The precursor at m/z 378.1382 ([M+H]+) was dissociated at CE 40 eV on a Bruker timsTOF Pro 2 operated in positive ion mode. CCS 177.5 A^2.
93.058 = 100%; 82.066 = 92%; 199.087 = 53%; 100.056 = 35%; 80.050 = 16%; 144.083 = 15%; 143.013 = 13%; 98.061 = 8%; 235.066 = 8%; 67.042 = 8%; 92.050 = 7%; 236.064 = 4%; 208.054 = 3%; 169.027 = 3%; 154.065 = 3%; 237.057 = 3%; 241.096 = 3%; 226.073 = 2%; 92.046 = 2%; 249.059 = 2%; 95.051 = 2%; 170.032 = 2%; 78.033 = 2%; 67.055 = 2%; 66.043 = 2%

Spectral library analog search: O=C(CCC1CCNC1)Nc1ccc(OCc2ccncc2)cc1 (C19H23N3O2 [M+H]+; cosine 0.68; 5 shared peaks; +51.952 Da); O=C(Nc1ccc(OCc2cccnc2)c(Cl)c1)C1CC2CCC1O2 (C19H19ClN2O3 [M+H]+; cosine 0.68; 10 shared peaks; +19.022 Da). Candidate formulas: C19H21ClFN3O2 (+0.8 ppm), C16H19N5O6 (-6.9 ppm), C13H28ClNO7S (+9.1 ppm), C10H25Cl2N7O4 (-9.5 ppm); 103 CHNOPSFCl formulas within 10 ppm. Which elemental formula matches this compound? C19H21ClFN3O2. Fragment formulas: 199.087 C12H11N2O+, 100.056 C5H7FN+, 93.058 C6H7N+, 82.066 C5H8N+, 80.050 C5H6N+. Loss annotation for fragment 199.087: C7H11ClFNO. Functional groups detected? amide, secondary amine, benzene ring, pyridine, piperidine, aryl chloride. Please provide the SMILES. O=C(CC1CCNCC1F)Nc1ccc(OCc2cccnc2)c(Cl)c1.
